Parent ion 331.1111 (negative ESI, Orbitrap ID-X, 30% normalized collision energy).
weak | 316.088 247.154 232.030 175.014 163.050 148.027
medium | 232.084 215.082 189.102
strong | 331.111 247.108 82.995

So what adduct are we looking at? [M-H]-
Formulas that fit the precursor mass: C8H19F2N6O4P (+3.1 ppm), C17H20N2O3S (-3.3 ppm), C11H19F3N2O6 (-3.4 ppm), C13H16N8OS (+4.8 ppm); 37 CHNOPSFCl formulas within 5 ppm
Identify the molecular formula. C17H20N2O3S
Fragment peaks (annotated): 247.108 C13H15N2O3-; 232.084 C12H12N2O3-; 215.082 C12H11N2O2-; 189.102 C11H13N2O-; 82.995 C4H3S-
What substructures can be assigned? amide; methoxy; benzene ring; thiophene
Annotated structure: C(C)CCC(=O)Nc1ccc(NC(=O)c2cccs2)cc1OC
Identify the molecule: N-[3-methoxy-4-(pentanoylamino)phenyl]thiophene-2-carboxamide
